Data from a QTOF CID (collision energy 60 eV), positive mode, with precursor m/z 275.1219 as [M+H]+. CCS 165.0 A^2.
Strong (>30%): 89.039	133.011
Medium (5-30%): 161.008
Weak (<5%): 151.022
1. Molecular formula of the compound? C15H18N2OS
2. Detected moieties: amide; secondary amine; benzene ring; pyrrolidine; thiophene
3. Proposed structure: s1ccc2cc(C(=O)N3CCC(CNC)C3)ccc12
4. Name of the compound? {[1-(1-benzothiophene-5-carbonyl)pyrrolidin-3-yl]methyl}(methyl)amine
